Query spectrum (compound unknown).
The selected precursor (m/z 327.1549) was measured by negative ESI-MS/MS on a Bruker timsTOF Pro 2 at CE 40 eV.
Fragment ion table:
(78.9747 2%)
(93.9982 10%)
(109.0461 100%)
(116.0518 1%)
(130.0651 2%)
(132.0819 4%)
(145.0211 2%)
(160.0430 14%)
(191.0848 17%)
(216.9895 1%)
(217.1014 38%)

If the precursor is [M-H]-, then M = 327.1549 + 1.0073 = 328.1622 Da.
Accurate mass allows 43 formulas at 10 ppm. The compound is C16H25FN2O2S (+0.3 ppm, 5 rings plus double bonds).
Given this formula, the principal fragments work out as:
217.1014 C9H17N2O2S-, loss of C7H7F
191.0848 C7H15N2O2S-, loss of C9H9F
160.0430 C6H10NO2S-, loss of C10H14FN
132.0819 C9H10N-, loss of C7H14FNO2S
109.0461 C7H6F-, loss of C9H18N2O2S
93.9982 CH4NO2S-, loss of C15H20FN
The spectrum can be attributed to N-[2-({[1-(2-fluorophenyl)propan-2-yl]amino}methyl)cyclopentyl]methanesulfonamide, C16H25FN2O2S, CC(Cc1ccccc1F)NCC1CCCC1NS(C)(=O)=O.
